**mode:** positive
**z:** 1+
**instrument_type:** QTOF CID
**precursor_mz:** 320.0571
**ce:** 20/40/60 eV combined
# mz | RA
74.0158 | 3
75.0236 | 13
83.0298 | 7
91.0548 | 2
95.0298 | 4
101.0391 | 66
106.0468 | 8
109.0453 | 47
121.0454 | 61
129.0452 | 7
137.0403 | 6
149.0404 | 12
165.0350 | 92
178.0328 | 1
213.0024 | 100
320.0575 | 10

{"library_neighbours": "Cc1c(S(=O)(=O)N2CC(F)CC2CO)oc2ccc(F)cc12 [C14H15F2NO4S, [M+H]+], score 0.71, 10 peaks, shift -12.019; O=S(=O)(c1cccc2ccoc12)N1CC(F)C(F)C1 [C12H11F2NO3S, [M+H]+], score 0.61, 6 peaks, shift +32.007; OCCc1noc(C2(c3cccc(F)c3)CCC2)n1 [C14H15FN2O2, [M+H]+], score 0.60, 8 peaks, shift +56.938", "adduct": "[M+H]+", "formula": "C13H12F3NO3S", "fragments": "213.0024 C9H6FO3S+, 137.0403 C8H6FO+, 121.0454 C8H6F+, 109.0453 C7H6F+, 106.0468 C4H6F2N+, 101.0391 C8H5+", "diagnostic_ions": "109.0453 = fluorobenzyl", "rdbe": "7", "smiles": "FC1CN(S(=O)(=O)c2oc3ccc(F)cc3c2C)CC1F"}
